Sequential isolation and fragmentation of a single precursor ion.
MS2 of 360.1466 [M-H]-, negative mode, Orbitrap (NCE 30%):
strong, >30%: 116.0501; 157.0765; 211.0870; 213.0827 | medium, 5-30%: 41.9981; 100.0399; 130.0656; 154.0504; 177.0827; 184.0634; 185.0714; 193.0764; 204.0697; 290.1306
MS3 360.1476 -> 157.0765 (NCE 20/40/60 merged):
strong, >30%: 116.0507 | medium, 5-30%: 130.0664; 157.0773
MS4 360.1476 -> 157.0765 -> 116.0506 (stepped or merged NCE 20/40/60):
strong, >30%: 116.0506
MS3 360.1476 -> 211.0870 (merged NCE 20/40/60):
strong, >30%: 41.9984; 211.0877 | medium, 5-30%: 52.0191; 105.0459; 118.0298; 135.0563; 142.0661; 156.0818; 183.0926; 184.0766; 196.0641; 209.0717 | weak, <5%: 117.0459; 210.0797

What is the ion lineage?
C17H19FN5O3- -(C7H10FN3O3)-> C10H9N2- -(C2H3N)-> C8H6N-
FORMULA	C17H20FN5O3
SMILES	CC(=O)N1CC(O)CC1C(=O)Nc1nnn(Cc2ccccc2F)c1C
